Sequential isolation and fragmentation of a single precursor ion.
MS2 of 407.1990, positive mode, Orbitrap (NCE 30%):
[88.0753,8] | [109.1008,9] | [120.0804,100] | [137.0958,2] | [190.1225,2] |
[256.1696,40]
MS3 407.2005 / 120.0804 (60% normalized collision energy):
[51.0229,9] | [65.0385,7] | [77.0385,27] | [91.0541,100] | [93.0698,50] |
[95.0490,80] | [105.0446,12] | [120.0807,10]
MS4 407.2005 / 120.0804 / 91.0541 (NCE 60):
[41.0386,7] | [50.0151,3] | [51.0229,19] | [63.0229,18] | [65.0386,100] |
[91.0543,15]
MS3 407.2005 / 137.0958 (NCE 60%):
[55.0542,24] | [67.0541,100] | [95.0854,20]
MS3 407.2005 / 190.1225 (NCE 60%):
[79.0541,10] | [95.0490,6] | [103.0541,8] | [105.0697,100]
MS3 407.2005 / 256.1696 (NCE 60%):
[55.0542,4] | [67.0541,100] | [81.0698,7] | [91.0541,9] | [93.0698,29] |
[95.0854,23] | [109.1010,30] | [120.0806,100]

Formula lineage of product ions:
C21H31N2O4S+, minus C13H21NO4S gives C8H10N+, minus CH3N gives C7H7+
C21H31N2O4S+, minus C12H18N2O3S gives C9H13O+
C21H31N2O4S+, minus C9H15NO3S gives C12H16NO+
C21H31N2O4S+, minus C4H9NO3S gives C17H22NO+
{"adduct": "[M+H]+", "formula": "C21H30N2O4S", "smiles": "c1cccc(CNC(=O)CC2CC3CCC2C3)c1CS(=O)(=O)N1CCOCC1"}
